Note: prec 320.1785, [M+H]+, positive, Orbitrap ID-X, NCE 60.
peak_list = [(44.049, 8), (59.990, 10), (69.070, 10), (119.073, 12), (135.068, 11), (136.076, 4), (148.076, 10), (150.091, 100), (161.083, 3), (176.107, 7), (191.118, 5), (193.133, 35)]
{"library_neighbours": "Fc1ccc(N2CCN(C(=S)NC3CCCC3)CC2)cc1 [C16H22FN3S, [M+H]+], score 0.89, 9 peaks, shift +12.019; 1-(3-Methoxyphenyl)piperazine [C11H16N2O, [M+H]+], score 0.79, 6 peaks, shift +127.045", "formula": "C17H25N3OS", "smiles": "COc1cccc(N2CCN(C(=S)NC3CCCC3)CC2)c1"}
